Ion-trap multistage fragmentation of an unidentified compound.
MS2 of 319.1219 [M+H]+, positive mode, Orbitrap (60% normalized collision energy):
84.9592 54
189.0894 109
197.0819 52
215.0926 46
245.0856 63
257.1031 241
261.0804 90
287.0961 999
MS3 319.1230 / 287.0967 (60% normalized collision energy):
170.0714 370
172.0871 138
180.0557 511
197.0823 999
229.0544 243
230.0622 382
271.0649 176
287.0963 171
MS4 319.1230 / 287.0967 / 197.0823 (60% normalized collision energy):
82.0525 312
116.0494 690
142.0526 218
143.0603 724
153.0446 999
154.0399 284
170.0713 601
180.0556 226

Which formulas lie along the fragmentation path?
C15H19N4O2S+, minus CH4O gives C14H15N4OS+, minus C3H6OS gives C11H9N4+
- Neutral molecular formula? C15H18N4O2S
- Please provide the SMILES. COc1ccc(NC(C)=O)cc1Nc1nc(SC)ncc1C
